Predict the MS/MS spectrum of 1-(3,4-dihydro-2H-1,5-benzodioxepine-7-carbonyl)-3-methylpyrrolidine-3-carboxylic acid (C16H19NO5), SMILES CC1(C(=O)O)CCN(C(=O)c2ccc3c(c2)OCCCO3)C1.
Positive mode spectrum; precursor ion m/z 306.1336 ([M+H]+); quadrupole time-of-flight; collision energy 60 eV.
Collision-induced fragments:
77.0398 19 C6H5+
79.0194 4 C5H3O+
81.0343 8 C5H5O+
84.0821 4 C5H10N+
91.0181 4 C6H3O+
91.0553 25 C7H7+
93.0350 4 C6H5O+
93.0708 38 C7H9+
103.0549 12 C8H7+
107.0134 50 C6H3O2+
108.0209 5 C6H4O2+
109.0292 20 C6H5O2+
120.0574 2 C8H8O+
121.0292 100 C7H5O2+
121.0649 9 C8H9O+
136.0163 15
137.0238 72 C7H5O3+
149.0239 90 C8H5O3+
149.0605 16 C9H9O2+
177.0554 88 C10H9O3+
